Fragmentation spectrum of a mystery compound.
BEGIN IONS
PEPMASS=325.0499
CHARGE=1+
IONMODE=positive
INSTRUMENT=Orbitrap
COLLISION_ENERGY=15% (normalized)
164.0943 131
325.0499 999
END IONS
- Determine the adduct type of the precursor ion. [M+H]+
- Product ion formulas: 164.0943 C9H12N2O+
- Anyone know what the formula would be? C15H14Cl2N2O2
- What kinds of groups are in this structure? amide; benzene ring; pyridine; aryl chloride
- Structure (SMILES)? CC(Oc1ccc(Cl)cc1Cl)C(=O)NCc1ccncc1
